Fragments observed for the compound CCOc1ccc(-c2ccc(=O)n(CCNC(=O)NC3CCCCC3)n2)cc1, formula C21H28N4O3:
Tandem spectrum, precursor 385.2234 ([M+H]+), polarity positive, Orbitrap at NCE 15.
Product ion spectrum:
strong (> 30 %)	260.1392
medium (5–30 %)	100.1116 / 243.1127 / 286.1189
weak (≤ 5 %)	385.2232
